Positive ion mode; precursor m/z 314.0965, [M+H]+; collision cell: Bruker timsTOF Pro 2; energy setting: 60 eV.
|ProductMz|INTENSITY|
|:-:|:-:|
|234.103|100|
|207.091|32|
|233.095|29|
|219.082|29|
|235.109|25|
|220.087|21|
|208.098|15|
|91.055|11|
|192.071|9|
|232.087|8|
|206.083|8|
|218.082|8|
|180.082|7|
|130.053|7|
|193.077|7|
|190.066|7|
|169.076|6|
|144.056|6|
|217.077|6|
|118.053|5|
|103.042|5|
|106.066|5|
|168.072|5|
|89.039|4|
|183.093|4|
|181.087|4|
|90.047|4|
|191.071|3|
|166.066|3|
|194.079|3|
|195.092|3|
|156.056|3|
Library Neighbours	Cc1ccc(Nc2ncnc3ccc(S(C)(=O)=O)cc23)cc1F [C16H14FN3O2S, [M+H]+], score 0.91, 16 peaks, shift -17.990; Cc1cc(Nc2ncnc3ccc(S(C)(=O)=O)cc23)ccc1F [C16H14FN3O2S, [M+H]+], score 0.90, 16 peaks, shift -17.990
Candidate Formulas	C16H15N3O2S (+2.3 ppm), C9H18ClFN5O2P (+6.9 ppm), C17H16NO3P (+7.8 ppm), C9H17F5NO3P (+8.3 ppm); 52 CHNOPSFCl formulas within 10 ppm
Formula	C16H15N3O2S
Smiles	Cc1cccc(Nc2ncnc3ccc(S(C)(=O)=O)cc23)c1
